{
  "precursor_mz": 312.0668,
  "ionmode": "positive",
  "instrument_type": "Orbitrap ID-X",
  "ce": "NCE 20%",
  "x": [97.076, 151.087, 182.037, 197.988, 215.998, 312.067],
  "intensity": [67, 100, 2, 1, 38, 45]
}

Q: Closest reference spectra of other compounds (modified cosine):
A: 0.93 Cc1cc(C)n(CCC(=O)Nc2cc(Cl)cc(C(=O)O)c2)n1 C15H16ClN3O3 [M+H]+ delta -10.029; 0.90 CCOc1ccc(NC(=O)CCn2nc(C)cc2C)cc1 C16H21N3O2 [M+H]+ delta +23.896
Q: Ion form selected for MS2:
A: [M+H]+
Q: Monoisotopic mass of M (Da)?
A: 311.0592
Q: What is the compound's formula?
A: C14H15Cl2N3O
Q: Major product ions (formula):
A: 215.998 C9H8Cl2NO+; 151.087 C8H11N2O+; 97.076 C5H9N2+
Q: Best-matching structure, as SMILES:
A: Cc1cc(C)n(CCC(=O)Nc2cc(Cl)cc(Cl)c2)n1
Q: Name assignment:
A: N-(3,5-dichlorophenyl)-3-(3,5-dimethyl-1H-pyrazol-1-yl)propanamide
